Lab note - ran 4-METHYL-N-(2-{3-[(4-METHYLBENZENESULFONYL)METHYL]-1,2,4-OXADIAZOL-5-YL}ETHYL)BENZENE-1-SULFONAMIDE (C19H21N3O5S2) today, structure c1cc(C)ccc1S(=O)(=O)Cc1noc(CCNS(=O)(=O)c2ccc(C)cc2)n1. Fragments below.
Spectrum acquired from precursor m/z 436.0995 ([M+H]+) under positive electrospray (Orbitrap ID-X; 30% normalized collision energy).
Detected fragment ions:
S (>30%) | 119.0603,139.0212,147.0916,155.0160,253.0643,265.0642
M (5-30%) | 91.0544,109.0647,145.0762,148.1120,159.0679,184.0429,211.0541,280.0753,312.0476,370.1214,418.0887,436.0985
W (<5%) | 55.0178,159.0914
